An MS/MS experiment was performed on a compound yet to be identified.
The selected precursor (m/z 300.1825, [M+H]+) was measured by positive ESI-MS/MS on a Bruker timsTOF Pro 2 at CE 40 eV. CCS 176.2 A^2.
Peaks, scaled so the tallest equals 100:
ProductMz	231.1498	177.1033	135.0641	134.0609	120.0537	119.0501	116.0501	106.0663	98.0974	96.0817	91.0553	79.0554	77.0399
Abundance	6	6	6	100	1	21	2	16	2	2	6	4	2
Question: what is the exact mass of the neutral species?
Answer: 299.1746
Question: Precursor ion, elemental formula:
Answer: C16H22N5O+
Question: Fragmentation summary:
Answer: 231.1498 C14H19N2O+, 134.0609 C8H8NO+, 119.0501 C8H7O+, 106.0663 C7H8N+, 91.0553 C7H7+
Question: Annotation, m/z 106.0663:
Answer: C7H8N+
Question: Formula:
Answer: C16H21N5O
Question: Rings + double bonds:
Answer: 9
Question: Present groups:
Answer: amide, tertiary amine, benzene ring, piperidine
Question: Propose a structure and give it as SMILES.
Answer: NC(=O)c1cccc(CN2CCCC(Cn3cncn3)C2)c1
